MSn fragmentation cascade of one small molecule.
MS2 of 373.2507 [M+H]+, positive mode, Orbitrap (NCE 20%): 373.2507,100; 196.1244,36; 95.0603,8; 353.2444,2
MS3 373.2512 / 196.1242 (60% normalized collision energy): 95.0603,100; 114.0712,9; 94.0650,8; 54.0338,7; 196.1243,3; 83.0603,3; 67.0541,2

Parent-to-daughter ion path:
C20H30FN6+, minus C10H15N3 gives C10H15FN3+
Formula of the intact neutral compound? C20H29FN6
Canonical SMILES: Cc1nc2c(c(N(C)CC3CC(F)CN3Cc3nccn3C)n1)CCCC2
